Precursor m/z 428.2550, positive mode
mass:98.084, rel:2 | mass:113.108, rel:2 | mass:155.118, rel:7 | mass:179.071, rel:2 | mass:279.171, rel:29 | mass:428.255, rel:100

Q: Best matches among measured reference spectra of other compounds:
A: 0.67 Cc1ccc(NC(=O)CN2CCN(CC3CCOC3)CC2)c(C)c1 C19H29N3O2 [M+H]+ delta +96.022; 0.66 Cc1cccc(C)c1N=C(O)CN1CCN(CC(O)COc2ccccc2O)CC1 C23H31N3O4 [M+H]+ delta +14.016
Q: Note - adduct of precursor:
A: [M+H]+
Q: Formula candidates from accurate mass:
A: C24H33N3O4 (+1.4 ppm), C22H38FN3S2 (-3.3 ppm), C22H30FN7O (-4.4 ppm), C19H42ClN3OS2 (+4.5 ppm); 35 CHNOPSFCl formulas within 5 ppm
Q: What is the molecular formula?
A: C24H33N3O4
Q: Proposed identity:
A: ranolazine
Q: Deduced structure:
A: COc1ccccc1OCC(O)CN1CCN(CC(=O)Nc2c(C)cccc2C)CC1
Q: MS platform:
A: Orbitrap ID-X
Q: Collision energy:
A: NCE 20
